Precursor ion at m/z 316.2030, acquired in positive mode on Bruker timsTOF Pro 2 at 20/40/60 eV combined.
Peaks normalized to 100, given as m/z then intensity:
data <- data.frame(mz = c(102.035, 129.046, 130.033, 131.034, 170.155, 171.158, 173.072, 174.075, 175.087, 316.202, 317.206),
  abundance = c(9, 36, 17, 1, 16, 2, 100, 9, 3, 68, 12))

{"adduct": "[M+H]+", "candidate_formulas": "C16H30NO3P (-1.9 ppm), C18H25N3O2 (+3.3 ppm), C8H23F2N9O2 (+4.6 ppm); 19 CHNOPSFCl formulas within 10 ppm", "formula": "C18H25N3O2", "fragments": "173.072 C10H9N2O+, 170.155 C10H20NO+, 129.046 C8H5N2+", "smiles": "CCCC1(CO)CCN(CCn2cnc3ccccc3c2=O)C1"}
